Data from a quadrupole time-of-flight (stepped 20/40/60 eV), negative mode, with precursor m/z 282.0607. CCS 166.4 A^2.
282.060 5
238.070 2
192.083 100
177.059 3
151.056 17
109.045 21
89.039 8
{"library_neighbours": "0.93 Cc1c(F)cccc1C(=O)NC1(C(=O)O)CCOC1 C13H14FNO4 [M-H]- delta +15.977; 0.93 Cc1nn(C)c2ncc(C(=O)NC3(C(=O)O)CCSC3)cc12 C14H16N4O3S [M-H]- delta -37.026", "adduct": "[M-H]-", "candidate_formulas": "C13H14FNO3S (+0.5 ppm), C13H12ClF2N3 (-2.8 ppm), C13H11F2NO4 (+8.3 ppm), C13H9N5O3 (-9.1 ppm); 34 CHNOPSFCl formulas within 10 ppm", "formula": "C13H14FNO3S", "smiles": "Cc1ccc(C(=O)NC2(C(=O)O)CCSC2)cc1F"}
